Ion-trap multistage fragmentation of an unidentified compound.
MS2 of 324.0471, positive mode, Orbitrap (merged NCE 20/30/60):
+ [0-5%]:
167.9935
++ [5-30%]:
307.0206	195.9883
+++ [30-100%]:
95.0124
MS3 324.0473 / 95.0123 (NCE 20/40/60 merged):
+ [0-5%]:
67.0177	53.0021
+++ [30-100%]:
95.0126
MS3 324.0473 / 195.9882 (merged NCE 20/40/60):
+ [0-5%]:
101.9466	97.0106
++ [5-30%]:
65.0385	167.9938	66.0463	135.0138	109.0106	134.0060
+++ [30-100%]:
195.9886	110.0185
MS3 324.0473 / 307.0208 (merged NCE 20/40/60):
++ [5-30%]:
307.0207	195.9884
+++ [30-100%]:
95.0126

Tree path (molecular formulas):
C13H14N3O3S2+, minus C8H11N3OS2 gives C5H3O2+
C13H14N3O3S2+, minus C5H8N2O2 gives C8H6NOS2+
C13H14N3O3S2+, minus H3N gives C13H11N2O3S2+
1. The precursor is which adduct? [M+H]+
2. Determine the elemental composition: C13H13N3O3S2
3. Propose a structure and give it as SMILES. Cc1sc(NC(=S)NC(=O)c2ccco2)c(C(N)=O)c1C
